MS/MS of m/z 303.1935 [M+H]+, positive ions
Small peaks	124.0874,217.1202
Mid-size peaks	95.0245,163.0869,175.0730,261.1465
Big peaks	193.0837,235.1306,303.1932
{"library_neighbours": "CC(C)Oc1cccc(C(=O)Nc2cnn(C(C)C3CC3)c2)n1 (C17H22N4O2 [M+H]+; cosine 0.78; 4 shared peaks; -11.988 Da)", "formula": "C15H22N6O", "precursor_ion": "C15H23N6O+", "fragments": "261.1465 C12H17N6O+; 235.1306 C10H15N6O+; 193.0837 C7H9N6O+; 175.0730 C7H7N6+; 163.0869 C9H11N2O+; 124.0874 C6H10N3+; 95.0245 C4H3N2O+", "rdbe": "8", "smiles": "CC(C)n1ncnc1CNC(=O)c1ccnn1C1CCCC1", "instrument": "Bruker timsTOF Pro 2", "collision_energy": "20 eV", "ccs": "180.1"}
